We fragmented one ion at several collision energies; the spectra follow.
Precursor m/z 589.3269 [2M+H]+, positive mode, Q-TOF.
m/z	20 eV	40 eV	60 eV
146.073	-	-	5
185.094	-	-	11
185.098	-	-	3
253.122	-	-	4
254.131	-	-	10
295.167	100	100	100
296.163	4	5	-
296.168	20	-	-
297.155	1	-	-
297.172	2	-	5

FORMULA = C16H18N6
SMILES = N#Cc1ccc(N2CCCC(c3nncn3C3CC3)C2)cn1
